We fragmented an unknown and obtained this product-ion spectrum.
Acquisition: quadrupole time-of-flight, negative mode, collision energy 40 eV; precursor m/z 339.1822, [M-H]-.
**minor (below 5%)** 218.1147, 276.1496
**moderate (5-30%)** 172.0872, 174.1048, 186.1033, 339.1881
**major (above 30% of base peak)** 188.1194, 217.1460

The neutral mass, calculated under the [M-H]- assumption, is 339.1822 + 1.0073 = 340.1895 Da.
36 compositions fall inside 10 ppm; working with C19H24N4O2 (-1.3 ppm; RDBE 10).
Consistent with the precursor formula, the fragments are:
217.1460 C12H17N4-, loss of C7H6O2
188.1194 C11H14N3-, loss of C8H9NO2
186.1033 C11H12N3-, loss of C8H11NO2
174.1048 C10H12N3-, loss of C9H11NO2
172.0872 C10H10N3-, loss of C9H13NO2
Bond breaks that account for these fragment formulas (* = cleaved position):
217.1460 *N1CC(c2nc(C3CC3)n[nH]2)C(C2CC2)C1
174.1048 *C(c1nc(C2CC2)n[nH]1)C(*)C1CC1
172.0872 *C(c1nc(C2CC2)n[nH]1)C(*)C1CC1
Pretty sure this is Cc1coc(C)c1C(=O)N1CC(c2nc(C3CC3)n[nH]2)C(C2CC2)C1 - formula checks out as C19H24N4O2.
